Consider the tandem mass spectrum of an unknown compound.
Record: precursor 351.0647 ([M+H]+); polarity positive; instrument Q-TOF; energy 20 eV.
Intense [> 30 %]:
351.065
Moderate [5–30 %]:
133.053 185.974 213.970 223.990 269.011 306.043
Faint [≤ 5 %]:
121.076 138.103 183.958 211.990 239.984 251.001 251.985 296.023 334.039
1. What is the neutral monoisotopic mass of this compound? 350.0589
2. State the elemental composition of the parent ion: C17H17Cl2N2O2+
3. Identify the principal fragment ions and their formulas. 213.970 C8H4Cl2N2O+
4. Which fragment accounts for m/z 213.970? C8H4Cl2N2O+
5. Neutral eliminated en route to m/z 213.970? C9H13O
6. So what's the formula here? C17H16Cl2N2O2
7. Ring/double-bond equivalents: 10
8. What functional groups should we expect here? amide; benzene ring; aryl chloride
9. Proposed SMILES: CC(CNC(=O)C(=O)Nc1cc(Cl)cc(Cl)c1)c1ccccc1
